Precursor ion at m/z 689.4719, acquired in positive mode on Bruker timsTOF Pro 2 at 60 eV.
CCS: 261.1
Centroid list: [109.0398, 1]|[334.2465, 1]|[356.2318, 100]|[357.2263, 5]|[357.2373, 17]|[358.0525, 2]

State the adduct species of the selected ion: [2M+Na]+. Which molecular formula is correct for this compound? C19H31N3O2. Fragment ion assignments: 356.2318 C19H31N3NaO2+. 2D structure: Cn1nc(C2CCCOC2)cc1NC(=O)CC1CCCC(C)(C)C1.
